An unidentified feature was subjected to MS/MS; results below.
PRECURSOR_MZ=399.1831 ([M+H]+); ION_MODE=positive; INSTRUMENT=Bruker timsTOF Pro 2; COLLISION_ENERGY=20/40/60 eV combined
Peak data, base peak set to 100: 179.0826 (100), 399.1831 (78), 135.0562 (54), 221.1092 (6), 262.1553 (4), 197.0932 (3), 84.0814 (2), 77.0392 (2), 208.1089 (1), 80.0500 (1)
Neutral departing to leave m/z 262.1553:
C7H4FNO
Candidate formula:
C21H23FN4O3
IHD?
12
List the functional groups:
amide, nitrile, benzene ring, piperidine, pyrazole, aryl fluoride
Putative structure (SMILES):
CC1Cc2c(C(=O)N3CCC(Oc4ccc(C#N)cc4F)CC3)n[nH]c2C(C)O1
